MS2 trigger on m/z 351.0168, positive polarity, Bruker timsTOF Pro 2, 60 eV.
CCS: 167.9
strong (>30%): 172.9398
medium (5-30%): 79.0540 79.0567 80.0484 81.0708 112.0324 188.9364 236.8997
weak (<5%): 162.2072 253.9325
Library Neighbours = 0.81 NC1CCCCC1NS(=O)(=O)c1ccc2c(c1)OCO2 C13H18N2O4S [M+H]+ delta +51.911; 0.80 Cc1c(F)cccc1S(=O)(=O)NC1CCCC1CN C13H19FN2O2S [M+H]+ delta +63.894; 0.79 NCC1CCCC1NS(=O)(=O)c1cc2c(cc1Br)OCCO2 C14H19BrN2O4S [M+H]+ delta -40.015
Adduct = [M+H]+
Neutral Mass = 350.0100
Formula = C12H16BrFN2O2S
Rdbe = 5
Smiles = C1(NS(=O)(=O)c2ccc(F)cc2Br)CCCC1CN
Name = N-[2-(aminomethyl)cyclopentyl]-2-bromo-4-fluorobenzene-1-sulfonamide
